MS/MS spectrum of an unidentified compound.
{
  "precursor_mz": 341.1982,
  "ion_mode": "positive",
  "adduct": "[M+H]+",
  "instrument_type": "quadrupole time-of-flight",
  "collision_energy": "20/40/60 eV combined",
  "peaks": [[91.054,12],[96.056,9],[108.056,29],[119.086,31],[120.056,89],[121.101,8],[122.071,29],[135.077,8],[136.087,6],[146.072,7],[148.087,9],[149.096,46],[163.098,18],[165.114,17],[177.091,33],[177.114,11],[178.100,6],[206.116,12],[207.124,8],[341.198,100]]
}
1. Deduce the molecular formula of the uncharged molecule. C19H24N4O2
2. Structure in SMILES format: Cc1cc(C)c(OCC(=O)N2CCN(c3cnccn3)CC2)c(C)c1
3. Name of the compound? 1-[4-(pyrazin-2-yl)piperazin-1-yl]-2-(2,4,6-trimethylphenoxy)ethan-1-one
